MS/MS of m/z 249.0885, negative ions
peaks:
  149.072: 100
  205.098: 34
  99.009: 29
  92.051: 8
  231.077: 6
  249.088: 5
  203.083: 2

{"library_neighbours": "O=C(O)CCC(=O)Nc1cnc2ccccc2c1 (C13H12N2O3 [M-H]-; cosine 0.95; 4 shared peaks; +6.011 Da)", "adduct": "[M-H]-", "formula": "C12H14N2O4", "smiles": "c1cc(C(=O)NC)ccc1NC(=O)CCC(=O)O", "instrument": "Bruker timsTOF Pro 2", "collision_energy": "20 eV", "ccs": "162.0"}
